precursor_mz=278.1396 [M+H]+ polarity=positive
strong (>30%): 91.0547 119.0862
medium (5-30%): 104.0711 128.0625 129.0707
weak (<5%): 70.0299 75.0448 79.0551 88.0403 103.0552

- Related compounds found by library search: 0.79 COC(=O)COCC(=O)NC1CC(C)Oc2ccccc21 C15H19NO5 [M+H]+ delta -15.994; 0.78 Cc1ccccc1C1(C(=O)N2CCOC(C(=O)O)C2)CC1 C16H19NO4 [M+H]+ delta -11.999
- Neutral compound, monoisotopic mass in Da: 277.1314
- Candidate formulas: C15H19NO4 (+3.3 ppm), C13H24FNS2 (-4.0 ppm), C9H20N5O3P (+7.0 ppm), C10H19F4NO3 (+8.0 ppm), C6H18F3N7S (+9.6 ppm); 17 CHNOPSFCl formulas within 10 ppm
- Assigned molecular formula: C15H19NO4
- Assign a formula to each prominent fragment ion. 129.0707 C10H9+, 128.0625 C10H8+, 119.0862 C9H11+, 104.0711 C4H10NO2+, 91.0547 C7H7+
- What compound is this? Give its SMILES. COC(=O)CCNC(=O)C1(c2ccccc2)CC(O)C1
- MS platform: Bruker timsTOF Pro 2
- Which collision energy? 40 eV
